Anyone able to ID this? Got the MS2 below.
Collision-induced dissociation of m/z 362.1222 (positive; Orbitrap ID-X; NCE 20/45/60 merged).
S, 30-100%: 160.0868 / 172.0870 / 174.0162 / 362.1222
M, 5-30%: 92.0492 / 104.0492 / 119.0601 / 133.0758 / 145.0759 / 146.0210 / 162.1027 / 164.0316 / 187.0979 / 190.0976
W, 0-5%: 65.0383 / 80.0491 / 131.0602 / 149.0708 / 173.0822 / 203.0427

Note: [M+H]+ assumed; M = 362.1222 - 1.0073 = 361.1149 Da.
formula_candidates=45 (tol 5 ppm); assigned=C17H14F3N5O; error=-0.3 ppm; rdbe=12
Proposed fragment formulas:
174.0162 C7H3F3NO+, loss of C10H12N4
172.0870 C10H10N3+, loss of C7H5F3N2O
162.1027 C9H12N3+, loss of C8H3F3N2O
160.0868 C9H10N3+, loss of C8H5F3N2O
119.0601 C7H7N2+, loss of C10H8F3N3O
These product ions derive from n1cc(C(=O)N2CCc3c(cnc4cc(C)nn34)C2)ccc1C(F)(F)F, molecular formula C17H14F3N5O.
